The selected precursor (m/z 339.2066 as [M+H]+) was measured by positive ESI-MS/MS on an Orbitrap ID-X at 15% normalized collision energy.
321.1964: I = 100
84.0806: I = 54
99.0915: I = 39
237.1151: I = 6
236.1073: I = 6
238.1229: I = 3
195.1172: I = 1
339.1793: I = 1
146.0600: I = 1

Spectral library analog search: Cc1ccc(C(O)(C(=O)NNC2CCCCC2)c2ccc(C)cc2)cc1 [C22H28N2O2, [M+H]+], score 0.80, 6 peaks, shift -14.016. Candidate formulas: C21H26N2O2 (-0.3 ppm), C13H28ClFN6O (-1.2 ppm), C14H26N8S (-2.3 ppm), C16H29F3N2S (-3.0 ppm), C15H32Cl2N4 (-3.2 ppm); 13 CHNOPSFCl formulas within 5 ppm. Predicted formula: C21H26N2O2. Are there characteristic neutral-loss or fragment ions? 84.0806 = tetrahydropyridinium (piperidine type). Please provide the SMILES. Cc1cccc(C(O)(C(=O)NN2CCCCC2)c2cccc(C)c2)c1.
